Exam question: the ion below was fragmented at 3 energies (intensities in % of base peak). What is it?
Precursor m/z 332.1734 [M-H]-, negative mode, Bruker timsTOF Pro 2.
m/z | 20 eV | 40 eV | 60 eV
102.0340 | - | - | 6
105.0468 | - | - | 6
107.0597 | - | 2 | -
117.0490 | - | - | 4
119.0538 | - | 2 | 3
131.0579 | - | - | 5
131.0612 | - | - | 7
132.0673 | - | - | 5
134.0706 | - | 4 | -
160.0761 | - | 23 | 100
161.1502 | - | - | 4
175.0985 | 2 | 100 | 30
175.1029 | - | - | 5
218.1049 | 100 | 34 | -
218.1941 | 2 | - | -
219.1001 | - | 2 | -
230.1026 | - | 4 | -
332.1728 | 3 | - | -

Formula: C16H23N5O3
Name: propan-2-yl 3-({1',3',5'-trimethyl-1H,1'H-[3,4'-bipyrazol]-5-yl}formamido)propanoate
Smiles: Cc1nn(C)c(C)c1-c1cc(C(=O)NCCC(=O)OC(C)C)[nH]n1
